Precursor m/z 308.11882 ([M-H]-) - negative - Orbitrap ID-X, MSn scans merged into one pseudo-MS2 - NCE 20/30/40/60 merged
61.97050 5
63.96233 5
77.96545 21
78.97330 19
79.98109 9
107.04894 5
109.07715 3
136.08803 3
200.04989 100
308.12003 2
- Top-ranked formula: C13H19N5O2S
- Propose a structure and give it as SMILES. CCc1cc(CNS(=O)(=O)c2cn3c(n2)CCCC3)[nH]n1
- Can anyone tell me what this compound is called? N-[(3-ethyl-1H-pyrazol-5-yl)methyl]-5H,6H,7H,8H-imidazo[1,2-a]pyridine-2-sulfonamide
